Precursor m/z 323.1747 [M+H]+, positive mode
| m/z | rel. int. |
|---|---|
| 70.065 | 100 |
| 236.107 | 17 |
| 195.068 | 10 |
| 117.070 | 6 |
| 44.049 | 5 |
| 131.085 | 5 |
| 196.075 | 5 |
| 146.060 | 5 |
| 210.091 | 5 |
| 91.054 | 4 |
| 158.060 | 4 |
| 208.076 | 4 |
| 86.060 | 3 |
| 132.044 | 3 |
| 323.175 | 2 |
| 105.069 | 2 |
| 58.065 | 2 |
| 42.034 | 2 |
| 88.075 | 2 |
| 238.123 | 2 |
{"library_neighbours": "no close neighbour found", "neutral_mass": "322.1681", "formula": "C20H22N2O2", "diagnostic_ions": "70.065 = pyrrolinium (proline/pyrrolidine immonium)", "rdbe": "11", "class": "Alkaloids and derivatives > Gelsemium alkaloids", "groups": "lactam, tertiary amine, benzene ring, piperidine, pyrrolidine", "name": "Gelsemine", "smiles": "C=CC12CN(C)C3C4COC(CC41)C1(C(=O)Nc4ccccc41)C32", "main_family": "Gelsemiaceae", "instrument": "Orbitrap ID-X", "collision_energy": "60% (normalized)"}
